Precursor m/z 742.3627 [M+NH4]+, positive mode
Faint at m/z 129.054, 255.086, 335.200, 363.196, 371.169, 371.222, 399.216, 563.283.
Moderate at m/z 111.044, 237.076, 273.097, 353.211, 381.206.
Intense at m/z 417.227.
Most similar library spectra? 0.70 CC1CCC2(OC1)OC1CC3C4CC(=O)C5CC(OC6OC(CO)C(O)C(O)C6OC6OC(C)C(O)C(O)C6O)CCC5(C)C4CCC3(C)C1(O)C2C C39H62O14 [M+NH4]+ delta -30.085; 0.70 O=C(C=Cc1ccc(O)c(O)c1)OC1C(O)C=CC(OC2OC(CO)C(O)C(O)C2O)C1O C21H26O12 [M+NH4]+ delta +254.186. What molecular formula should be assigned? C36H52O15. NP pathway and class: Terpenoids; Steroids. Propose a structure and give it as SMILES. C1(c2ccc(=O)oc2)CCC2(O)C3CCC4(O)CC(OC5OC(C)C(OC6OC(CO)C(O)C(O)C6O)C(O)C5O)CCC4(C=O)C3CCC12C. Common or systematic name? Hellebrin. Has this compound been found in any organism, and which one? Helleborus purpurascens, Helleborus odorus, Helleborus viridis, Helleborus cyclophyllus. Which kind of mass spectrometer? Orbitrap ID-X. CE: NCE 15.
